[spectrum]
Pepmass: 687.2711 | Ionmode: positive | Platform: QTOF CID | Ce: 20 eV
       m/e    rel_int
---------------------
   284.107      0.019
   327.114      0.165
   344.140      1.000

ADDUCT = [2M+H]+
FORMULA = C13H21N5O4S
RDBE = 6
